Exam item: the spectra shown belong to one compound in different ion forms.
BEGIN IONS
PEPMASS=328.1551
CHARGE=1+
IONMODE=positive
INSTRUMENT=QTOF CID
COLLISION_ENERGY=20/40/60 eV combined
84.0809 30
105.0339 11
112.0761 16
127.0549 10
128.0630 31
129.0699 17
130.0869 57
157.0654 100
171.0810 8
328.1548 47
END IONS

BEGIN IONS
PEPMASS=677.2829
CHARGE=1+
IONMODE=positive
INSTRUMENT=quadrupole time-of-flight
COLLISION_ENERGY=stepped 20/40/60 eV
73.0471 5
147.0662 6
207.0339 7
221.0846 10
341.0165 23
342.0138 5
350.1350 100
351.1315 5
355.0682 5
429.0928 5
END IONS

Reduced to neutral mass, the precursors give 327.1478 from 328.1551 as [M+H]+, 327.1468 from 677.2829 as [2M+Na]+.
Based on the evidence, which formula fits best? C19H21NO4
Q: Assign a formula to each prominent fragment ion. from the [2M+Na]+ precursor, 350.1350 C19H21NNaO4+; 221.0846 C15H11NO+
Q: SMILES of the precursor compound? C(=O)(O)C1(C)CCN(C(=O)CCc2ccc(-c3ccccc3)o2)C1
So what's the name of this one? 3-methyl-1-[3-(5-phenylfuran-2-yl)propanoyl]pyrrolidine-3-carboxylic acid
